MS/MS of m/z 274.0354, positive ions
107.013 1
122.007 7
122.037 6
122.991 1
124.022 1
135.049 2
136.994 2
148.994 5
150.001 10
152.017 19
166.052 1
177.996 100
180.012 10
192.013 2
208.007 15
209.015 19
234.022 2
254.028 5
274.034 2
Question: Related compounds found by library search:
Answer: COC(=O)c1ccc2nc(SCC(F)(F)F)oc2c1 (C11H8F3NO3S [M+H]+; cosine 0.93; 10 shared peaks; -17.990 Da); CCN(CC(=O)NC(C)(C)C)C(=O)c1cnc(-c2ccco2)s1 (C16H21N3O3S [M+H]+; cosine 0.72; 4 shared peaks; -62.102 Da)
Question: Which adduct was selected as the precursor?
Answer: [M+H]+
Question: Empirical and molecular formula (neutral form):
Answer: C11H9F2NO3S
Question: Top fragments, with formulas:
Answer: 209.015 C9H7NO3S+, 208.007 C9H6NO3S+, 180.012 C8H6NO2S+
Question: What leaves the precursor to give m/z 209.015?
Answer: C2H3F2
Question: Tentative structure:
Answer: COC(=O)c1ccc2nc(SCC(F)F)oc2c1
Question: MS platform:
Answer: Bruker timsTOF Pro 2
Question: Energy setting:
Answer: 40 eV
